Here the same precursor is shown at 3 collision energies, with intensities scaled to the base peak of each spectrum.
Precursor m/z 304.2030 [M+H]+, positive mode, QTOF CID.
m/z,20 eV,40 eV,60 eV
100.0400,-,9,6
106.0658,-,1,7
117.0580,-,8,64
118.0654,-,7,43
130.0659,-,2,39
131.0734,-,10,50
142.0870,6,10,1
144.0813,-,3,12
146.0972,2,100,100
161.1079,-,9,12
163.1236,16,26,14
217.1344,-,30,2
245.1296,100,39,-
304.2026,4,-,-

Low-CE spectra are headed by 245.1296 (C14H17N2O2+); high-CE spectra are headed by 146.0972 (C10H12N+).
1. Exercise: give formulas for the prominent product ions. 245.1296 C14H17N2O2+, 217.1344 C13H17N2O+, 163.1236 C10H15N2+, 161.1079 C10H13N2+, 146.0972 C10H12N+, 144.0813 C10H10N+, 131.0734 C9H9N+, 130.0659 C9H8N+
2. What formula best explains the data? C17H25N3O2
3. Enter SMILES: CCCNC(=O)CCC(=O)N1CCC(c2ccccn2)CC1
